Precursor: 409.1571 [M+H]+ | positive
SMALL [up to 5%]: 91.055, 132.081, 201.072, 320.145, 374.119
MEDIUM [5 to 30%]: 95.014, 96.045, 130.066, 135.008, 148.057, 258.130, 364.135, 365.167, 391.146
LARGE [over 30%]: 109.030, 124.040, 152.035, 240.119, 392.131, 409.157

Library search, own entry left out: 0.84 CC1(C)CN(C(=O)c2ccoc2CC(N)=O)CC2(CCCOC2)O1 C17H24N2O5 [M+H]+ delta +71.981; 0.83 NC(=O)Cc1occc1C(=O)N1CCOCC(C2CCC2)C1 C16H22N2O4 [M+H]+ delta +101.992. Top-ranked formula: C23H21FN2O4. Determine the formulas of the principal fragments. 392.131 C23H19FNO4+; 258.130 C16H17FNO+; 240.119 C16H15FN+. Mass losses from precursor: H3N (ammonia) to 392.131. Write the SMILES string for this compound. NC(=O)Cc1occc1C(=O)N1CC(c2ccccc2)OC(c2ccc(F)cc2)C1. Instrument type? Bruker timsTOF Pro 2. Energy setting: stepped 20/40/60 eV. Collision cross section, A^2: 203.9.
